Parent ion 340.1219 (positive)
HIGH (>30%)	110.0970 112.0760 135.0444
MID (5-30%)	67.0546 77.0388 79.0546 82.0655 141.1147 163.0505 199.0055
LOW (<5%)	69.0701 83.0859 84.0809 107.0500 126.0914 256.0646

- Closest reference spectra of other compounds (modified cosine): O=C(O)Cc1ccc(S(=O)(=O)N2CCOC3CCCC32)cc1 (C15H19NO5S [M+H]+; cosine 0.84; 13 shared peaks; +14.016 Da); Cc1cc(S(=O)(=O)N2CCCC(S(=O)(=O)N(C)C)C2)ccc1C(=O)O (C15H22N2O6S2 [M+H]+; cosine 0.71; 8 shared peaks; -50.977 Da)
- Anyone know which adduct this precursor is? [M+H]+
- State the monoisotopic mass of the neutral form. 339.1140
- Formula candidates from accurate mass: C7H21ClF2N7O2P (-1.4 ppm), C16H21NO5S (+1.7 ppm), C9H18F5N5OS (-1.8 ppm), C13H23Cl2N3O3 (+8.8 ppm); 65 CHNOPSFCl formulas within 10 ppm
- Formula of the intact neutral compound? C16H21NO5S
- Any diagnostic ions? 77.0388 = phenyl
- IHD? 7
- SMILES: Cc1ccc(S(=O)(=O)N2CC3(CCC3)OCC2C)cc1C(=O)O
- Identify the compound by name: 2-methyl-5-({7-methyl-5-oxa-8-azaspiro[3.5]nonan-8-yl}sulfonyl)benzoic acid
- Which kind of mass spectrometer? Bruker timsTOF Pro 2
- Which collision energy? 40 eV
- CCS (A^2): 174.3
